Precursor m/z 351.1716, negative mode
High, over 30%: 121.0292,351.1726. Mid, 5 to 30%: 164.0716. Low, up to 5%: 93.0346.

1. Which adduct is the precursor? [M-H]-
2. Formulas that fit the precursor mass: C12H26FN6O3P (+0.2 ppm), C21H24N2O3 (+0.5 ppm), C10H24N8O6 (-8.5 ppm); 47 CHNOPSFCl formulas within 10 ppm
3. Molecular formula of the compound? C21H24N2O3
4. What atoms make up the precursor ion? C21H23N2O3-
5. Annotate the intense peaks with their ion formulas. 164.0716 C9H10NO2-, 121.0292 C7H5O2-
6. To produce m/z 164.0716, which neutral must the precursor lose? C12H13NO
7. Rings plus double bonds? 11
8. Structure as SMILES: CC1(CNC(=O)N2CCOc3cc(O)ccc3C2)Cc2ccccc2C1
9. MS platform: Bruker timsTOF Pro 2
10. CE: 20/40/60 eV combined
11. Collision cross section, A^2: 185.5
